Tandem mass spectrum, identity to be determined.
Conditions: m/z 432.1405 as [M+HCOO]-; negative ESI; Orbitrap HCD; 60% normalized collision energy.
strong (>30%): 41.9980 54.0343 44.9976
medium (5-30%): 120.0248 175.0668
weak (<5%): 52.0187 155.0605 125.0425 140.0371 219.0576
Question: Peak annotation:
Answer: 54.0343 C3H4N-; 52.0187 C3H2N-; 41.9980 CNO-
Question: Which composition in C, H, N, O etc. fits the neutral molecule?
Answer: C20H22FN3O2S
Question: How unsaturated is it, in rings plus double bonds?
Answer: 11
Question: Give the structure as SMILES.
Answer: Cn1nc(-c2ccc(F)cc2)cc1C(=O)NCCC(CCO)c1cccs1
